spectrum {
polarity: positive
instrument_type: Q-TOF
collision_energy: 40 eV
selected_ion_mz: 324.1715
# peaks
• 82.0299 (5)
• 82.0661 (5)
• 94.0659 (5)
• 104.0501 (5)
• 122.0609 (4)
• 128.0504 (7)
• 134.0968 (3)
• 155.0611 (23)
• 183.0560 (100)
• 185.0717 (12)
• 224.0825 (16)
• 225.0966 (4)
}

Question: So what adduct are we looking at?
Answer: [M+H]+
Question: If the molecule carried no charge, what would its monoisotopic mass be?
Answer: 323.1634
Question: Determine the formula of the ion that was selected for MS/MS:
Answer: C19H22N3O2+
Question: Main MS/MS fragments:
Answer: 224.0825 C13H10N3O+, 185.0717 C11H9N2O+, 183.0560 C11H7N2O+, 155.0611 C10H7N2+, 94.0659 C6H8N+
Question: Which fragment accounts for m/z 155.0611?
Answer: C10H7N2+
Question: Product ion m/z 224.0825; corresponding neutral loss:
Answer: C6H12O
Question: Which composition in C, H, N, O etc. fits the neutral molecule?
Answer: C19H21N3O2
Question: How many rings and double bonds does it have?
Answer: 11
Question: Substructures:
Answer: amide, benzene ring, pyrimidine
Question: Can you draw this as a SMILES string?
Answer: O=C(c1cnc(-c2ccccc2)nc1)N(CC1CCOC1)C1CC1
